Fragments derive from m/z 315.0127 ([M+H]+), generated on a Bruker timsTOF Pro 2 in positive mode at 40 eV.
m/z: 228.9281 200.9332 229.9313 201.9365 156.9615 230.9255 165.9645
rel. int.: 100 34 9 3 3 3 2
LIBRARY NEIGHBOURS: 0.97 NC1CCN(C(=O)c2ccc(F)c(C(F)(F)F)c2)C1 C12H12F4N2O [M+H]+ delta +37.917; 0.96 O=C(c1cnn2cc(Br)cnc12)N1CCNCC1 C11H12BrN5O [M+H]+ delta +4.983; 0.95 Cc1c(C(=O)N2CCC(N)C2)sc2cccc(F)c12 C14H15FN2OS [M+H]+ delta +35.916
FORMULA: C13H12Cl2N2OS
SMILES: C1CC(N)CN1C(=O)c1sc2cc(Cl)ccc2c1Cl
NAME: 1-(3,6-dichloro-1-benzothiophene-2-carbonyl)pyrrolidin-3-amine
